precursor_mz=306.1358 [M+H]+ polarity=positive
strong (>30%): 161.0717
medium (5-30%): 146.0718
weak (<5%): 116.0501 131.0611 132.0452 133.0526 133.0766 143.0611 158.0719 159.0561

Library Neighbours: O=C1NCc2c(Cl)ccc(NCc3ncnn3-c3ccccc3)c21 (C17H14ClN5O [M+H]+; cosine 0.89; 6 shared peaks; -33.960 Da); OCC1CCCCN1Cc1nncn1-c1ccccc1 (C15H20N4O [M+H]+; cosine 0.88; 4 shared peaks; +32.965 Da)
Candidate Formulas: C17H15N5O (+2.8 ppm), C11H17F2N5O3 (-4.7 ppm), C7H21F2N7S2 (+5.7 ppm), C8H21ClFN5O4 (+6.3 ppm); 28 CHNOPSFCl formulas within 10 ppm
Formula: C17H15N5O
Smiles: O=C1NCc2cccc(NCc3ncnn3-c3ccccc3)c21
Instrument: Bruker timsTOF Pro 2
Collision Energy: 40 eV
Ccs: 169.7
